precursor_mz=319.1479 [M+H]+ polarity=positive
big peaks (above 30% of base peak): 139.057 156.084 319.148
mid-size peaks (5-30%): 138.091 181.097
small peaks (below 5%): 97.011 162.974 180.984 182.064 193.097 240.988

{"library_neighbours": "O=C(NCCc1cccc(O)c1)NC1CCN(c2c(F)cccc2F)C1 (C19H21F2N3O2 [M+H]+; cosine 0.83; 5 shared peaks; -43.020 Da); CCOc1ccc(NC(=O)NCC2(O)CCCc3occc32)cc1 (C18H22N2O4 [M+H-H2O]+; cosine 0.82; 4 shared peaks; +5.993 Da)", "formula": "C17H22N2O2S", "fragments": "156.084 C8H14NS+; 139.057 C8H11S+; 138.091 C8H12NO+", "smiles": "CCOc1ccc(NC(=O)NCC(C)(C)c2ccsc2)cc1", "instrument": "Orbitrap ID-X", "collision_energy": "NCE 20"}
